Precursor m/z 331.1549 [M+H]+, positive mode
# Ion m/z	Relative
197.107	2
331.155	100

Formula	C20H18N4O
Smiles	c1cnc2nc(C3CCN(c4nccc5occc45)CC3)ccc2c1
Instrument	Orbitrap ID-X
Collision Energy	NCE 20
